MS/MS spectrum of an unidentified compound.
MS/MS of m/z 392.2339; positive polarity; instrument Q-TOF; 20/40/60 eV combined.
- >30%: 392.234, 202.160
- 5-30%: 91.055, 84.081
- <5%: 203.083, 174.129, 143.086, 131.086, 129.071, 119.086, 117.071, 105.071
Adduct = [M+H]+
Formula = C24H29N3O2
Groups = carboxylic acid; tertiary amine; benzene ring; pyrrolidine; imidazole
Smiles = CCC(c1ccccc1)C1CCCN1Cc1nc2cc(C(=O)O)ccc2n1CC
